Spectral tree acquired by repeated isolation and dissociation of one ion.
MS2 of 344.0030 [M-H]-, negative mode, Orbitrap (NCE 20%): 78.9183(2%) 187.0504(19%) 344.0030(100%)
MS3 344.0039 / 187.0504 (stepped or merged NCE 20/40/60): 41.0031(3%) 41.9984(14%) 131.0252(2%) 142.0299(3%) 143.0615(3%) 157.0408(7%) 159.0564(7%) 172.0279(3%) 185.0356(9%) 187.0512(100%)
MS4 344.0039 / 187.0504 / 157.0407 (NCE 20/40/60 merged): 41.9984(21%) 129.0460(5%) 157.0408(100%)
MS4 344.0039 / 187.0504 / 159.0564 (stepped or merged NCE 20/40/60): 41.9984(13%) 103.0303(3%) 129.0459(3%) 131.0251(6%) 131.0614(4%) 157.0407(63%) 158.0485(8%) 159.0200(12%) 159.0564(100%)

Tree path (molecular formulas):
C15H11BrN3O2-, minus C5H4BrN gives C10H7N2O2-, minus CH2O gives C9H5N2O-
C15H11BrN3O2-, minus C5H4BrN gives C10H7N2O2-, minus CO gives C9H7N2O-
{"formula": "C15H12BrN3O2", "name": "5-BROMO-N-(2-OXO-1,2,3,4-TETRAHYDROQUINOLIN-6-YL)PYRIDINE-3-CARBOXAMIDE", "smiles": "O=C1CCc2cc(NC(=O)c3cncc(Br)c3)ccc2N1"}
